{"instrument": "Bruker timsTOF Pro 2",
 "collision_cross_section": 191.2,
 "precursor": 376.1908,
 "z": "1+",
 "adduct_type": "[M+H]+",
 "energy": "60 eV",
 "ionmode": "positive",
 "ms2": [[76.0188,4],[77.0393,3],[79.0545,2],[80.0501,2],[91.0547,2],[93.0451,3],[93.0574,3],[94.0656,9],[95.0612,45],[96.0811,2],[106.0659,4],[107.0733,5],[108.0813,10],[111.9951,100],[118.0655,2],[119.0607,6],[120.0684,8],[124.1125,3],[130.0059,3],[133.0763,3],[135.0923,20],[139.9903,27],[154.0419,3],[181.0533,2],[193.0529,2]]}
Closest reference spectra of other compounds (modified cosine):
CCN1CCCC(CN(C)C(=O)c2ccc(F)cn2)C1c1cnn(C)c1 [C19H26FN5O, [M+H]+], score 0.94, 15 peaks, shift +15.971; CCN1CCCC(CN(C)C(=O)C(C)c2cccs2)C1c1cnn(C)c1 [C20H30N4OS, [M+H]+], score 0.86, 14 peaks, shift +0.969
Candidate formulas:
C17H31ClN3O2P (-1.9 ppm), C19H26ClN5O (+2.5 ppm), C21H26FNO4 (-2.8 ppm), C15H28F3NO6 (-8.9 ppm); 65 CHNOPSFCl formulas within 10 ppm
Which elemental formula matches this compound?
C19H26ClN5O
Structure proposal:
CCN1CCCC(CN(C)C(=O)c2ccc(Cl)cn2)C1c1cnn(C)c1
What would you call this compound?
5-chloro-N-{[(2R,3S)-1-ethyl-2-(1-methyl-1H-pyrazol-4-yl)piperidin-3-yl]methyl}-N-methylpyridine-2-carboxamide
